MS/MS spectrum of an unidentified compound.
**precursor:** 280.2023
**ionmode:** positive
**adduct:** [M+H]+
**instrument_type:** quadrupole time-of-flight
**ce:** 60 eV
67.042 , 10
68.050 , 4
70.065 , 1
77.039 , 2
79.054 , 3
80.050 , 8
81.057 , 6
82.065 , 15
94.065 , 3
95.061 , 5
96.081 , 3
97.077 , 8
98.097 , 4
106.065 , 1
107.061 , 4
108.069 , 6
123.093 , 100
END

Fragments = 123.093 C7H11N2+; 108.069 C6H8N2+; 97.077 C5H9N2+; 95.061 C5H7N2+; 82.065 C5H8N+; 81.057 C5H7N+; 80.050 C5H6N+; 67.042 C4H5N+
Formula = C15H25N3O2
Name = 3-(3,5-dimethyl-1H-pyrazol-4-yl)-1-(3-ethyl-4-hydroxypyrrolidin-1-yl)butan-1-one
Smiles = CCC1CN(C(=O)CC(C)c2c(C)n[nH]c2C)CC1O
